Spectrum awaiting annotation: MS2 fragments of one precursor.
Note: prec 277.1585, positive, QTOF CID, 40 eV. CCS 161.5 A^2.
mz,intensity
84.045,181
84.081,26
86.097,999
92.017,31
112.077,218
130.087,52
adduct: [M+H]+
neutral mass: 276.1508
precursor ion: C12H25N2O3S+
fragments: 112.077 C6H10NO+, 92.017 C2H6NOS+, 86.097 C5H12N+, 84.045 C4H6NO+
formula: C12H24N2O3S
rdbe: 2
groups: urea
smiles: CCN(C(=O)NCCS(=O)(=O)C(C)(C)C)C1CC1
name: 1-cyclopropyl-1-ethyl-3-[2-(2-methylpropane-2-sulfonyl)ethyl]urea
